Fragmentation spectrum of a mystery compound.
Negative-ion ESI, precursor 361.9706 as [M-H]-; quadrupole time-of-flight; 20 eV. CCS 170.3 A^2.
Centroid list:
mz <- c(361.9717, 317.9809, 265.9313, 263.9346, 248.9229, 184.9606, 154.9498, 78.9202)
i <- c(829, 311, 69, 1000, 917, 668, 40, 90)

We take [M-H]-, so the intact neutral weighs 361.9706 + 1.0073 = 362.9779 Da.
Elemental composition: C12H14BrNO5S, +0.7 ppm, RDBE 6.
Annotated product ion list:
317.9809 C11H13BrNO3S-, loss of carbon dioxide (CO2)
263.9346 C7H7BrNO3S-, loss of C5H6O2
248.9229 C7H6BrO3S-, loss of C5H7NO2
184.9606 C7H6BrO-, loss of C5H7NO4S
78.9202 Br-, loss of C12H13NO5S; bromide
Fragment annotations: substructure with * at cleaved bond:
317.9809 *C1CC(NS(=O)(=O)c2cc(Br)ccc2OC)C1
263.9346 *NS(=O)(=O)c1cc(Br)ccc1OC
248.9229 *S(=O)(=O)c1cc(Br)ccc1OC
184.9606 *c1cc(Br)ccc1OC
Record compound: 3-(5-bromo-2-methoxybenzenesulfonamido)cyclobutane-1-carboxylic acid [C12H14BrNO5S] COc1ccc(Br)cc1S(=O)(=O)NC1CC(C(=O)O)C1
